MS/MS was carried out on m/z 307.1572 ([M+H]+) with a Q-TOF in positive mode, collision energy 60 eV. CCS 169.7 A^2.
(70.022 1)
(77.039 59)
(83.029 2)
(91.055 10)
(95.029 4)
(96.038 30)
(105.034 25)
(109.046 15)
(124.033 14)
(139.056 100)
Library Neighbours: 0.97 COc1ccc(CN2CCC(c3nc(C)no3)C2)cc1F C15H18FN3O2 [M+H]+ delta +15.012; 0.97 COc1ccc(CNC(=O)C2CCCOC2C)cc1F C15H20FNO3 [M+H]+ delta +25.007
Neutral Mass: 306.1492
Formula: C15H19FN4O2
Diagnostic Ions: 109.046 = fluorobenzyl, 77.039 = phenyl
Name: 4-[(3-fluoro-4-methoxyphenyl)methyl]-2-(4-methyl-4H-1,2,4-triazol-3-yl)morpholine
Smiles: COc1ccc(CN2CCOC(c3nncn3C)C2)cc1F
